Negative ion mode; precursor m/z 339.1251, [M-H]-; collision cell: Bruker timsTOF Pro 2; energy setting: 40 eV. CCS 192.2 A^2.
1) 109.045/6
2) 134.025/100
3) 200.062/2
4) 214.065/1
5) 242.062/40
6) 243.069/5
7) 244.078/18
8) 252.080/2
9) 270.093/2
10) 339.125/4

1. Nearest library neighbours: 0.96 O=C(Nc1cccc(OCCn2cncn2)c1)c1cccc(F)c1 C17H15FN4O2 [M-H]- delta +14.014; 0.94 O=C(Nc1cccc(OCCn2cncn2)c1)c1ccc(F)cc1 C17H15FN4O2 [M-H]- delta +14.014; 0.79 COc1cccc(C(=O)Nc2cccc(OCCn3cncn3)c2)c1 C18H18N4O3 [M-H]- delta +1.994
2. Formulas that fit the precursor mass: C21H16N4O (-0.1 ppm), C18H17FN4O2 (-3.5 ppm), C12H22ClF5N2O (-5.0 ppm), C12H24N2O7S (+5.7 ppm), C15H29ClO2S2 (+7.7 ppm); 61 CHNOPSFCl formulas within 10 ppm
3. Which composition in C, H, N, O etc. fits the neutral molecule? C18H17FN4O2
4. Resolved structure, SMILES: c1(C(=O)Nc2cccc(OCCn3cncn3)c2)ccc(C)c(F)c1
